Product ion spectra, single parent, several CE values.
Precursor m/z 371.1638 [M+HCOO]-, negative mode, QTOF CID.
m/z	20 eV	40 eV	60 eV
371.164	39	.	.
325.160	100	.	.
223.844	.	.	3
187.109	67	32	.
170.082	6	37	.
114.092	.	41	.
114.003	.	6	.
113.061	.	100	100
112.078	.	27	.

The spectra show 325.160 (C16H25N2O3S-) as the strongest signal at low energy, with 113.061 (C6H9O2-) taking its place at high energy.
Which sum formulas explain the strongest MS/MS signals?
325.160 C16H25N2O3S-, 187.109 C8H15N2O3-, 170.082 C8H12NO3-, 114.092 C6H12NO-, 113.061 C6H9O2-, 112.078 C6H10NO-
Empirical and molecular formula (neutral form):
C16H26N2O3S
Which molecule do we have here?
1-{[4-(hydroxymethyl)oxan-4-yl]methyl}-3-[1-(5-methylthiophen-2-yl)propan-2-yl]urea
Canonical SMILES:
Cc1ccc(CC(C)NC(=O)NCC2(CO)CCOCC2)s1
